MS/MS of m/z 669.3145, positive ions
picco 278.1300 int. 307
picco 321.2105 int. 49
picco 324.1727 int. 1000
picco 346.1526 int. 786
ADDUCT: [2M+Na]+
FORMULA: C19H21N3O2
FRAGMENTS: 346.1526 C19H21N3NaO2+, 278.1300 C17H16N3O+
RDBE: 11
SMILES: CCOC(CNC(=O)NCc1cccc(C#N)c1)c1ccccc1
NAME: 3-[(3-cyanophenyl)methyl]-1-(2-ethoxy-2-phenylethyl)urea
INSTRUMENT: Bruker timsTOF Pro 2
COLLISION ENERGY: 20 eV
CCS: 241.1
